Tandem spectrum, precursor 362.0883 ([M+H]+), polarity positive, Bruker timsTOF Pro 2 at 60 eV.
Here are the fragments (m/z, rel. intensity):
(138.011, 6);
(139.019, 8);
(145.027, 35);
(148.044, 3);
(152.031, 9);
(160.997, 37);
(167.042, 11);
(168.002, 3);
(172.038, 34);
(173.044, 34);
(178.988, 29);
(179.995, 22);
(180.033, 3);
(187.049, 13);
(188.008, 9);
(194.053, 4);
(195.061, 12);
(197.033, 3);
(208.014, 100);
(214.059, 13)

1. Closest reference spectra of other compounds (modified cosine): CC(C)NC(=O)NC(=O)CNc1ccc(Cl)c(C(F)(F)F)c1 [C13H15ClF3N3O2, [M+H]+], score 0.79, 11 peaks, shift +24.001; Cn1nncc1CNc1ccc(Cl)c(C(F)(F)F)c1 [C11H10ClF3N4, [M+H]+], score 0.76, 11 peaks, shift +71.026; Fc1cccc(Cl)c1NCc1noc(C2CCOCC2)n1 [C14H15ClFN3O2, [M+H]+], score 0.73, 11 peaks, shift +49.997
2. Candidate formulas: C15H15ClF3N3O2 (+1.5 ppm), C17H14F2N3O2P (+5.1 ppm), C12H21F2NO5S2 (-5.3 ppm), C11H20FNO9S (-9.0 ppm), C7H16F5N5O4S (-9.1 ppm); 113 CHNOPSFCl formulas within 10 ppm
3. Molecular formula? C15H15ClF3N3O2
4. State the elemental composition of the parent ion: C15H16ClF3N3O2+
5. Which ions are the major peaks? 214.059 C9H7F3N3+; 178.988 C7H3ClF3+; 173.044 C8H6F3N+; 172.038 C8H5F3N+; 152.031 C8H4F2N+; 145.027 C7H4F3+
6. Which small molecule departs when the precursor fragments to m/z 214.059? C6H9ClO2
7. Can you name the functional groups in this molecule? aniline nitrogen; benzene ring; trifluoromethyl; aryl chloride
8. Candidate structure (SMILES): FC(F)(F)c1cc(Cl)cc(NCc2noc(C3CCOCC3)n2)c1
9. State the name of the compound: 3-chloro-N-{[5-(oxan-4-yl)-1,2,4-oxadiazol-3-yl]methyl}-5-(trifluoromethyl)aniline
